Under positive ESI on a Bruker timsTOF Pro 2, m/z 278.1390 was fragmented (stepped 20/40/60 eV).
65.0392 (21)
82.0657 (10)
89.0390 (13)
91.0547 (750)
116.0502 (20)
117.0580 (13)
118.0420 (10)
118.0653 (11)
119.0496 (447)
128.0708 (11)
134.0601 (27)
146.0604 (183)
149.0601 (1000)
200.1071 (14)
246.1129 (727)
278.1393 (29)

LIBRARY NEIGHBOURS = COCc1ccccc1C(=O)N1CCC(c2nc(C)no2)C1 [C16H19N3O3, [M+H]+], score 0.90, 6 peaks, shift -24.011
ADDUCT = [M+H]+
NEUTRAL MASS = 277.1314
CANDIDATE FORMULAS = C15H19NO4 (+1.1 ppm), C8H16F5N5 (-3.1 ppm), C16H15N5 (-3.7 ppm), C10H20ClN5O2 (+4.2 ppm); 15 CHNOPSFCl formulas within 10 ppm
FORMULA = C15H19NO4
FRAGMENTS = 246.1129 C14H16NO3+; 149.0601 C9H9O2+; 146.0604 C9H8NO+; 119.0496 C8H7O+; 91.0547 C7H7+
SMILES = c1ccc(COC)c(C(=O)N2CCCC(C(=O)O)C2)c1
